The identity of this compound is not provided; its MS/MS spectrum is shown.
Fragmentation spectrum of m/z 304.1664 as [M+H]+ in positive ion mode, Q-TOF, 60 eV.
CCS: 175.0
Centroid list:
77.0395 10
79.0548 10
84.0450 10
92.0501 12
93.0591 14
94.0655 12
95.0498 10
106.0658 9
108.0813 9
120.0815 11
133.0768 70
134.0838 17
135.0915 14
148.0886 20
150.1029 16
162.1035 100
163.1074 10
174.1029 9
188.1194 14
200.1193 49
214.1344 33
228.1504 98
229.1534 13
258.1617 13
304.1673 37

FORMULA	C16H21N3O3
SMILES	Cc1cc(N2CC3COCCC3(C(=O)O)C2)nc(C2CC2)n1
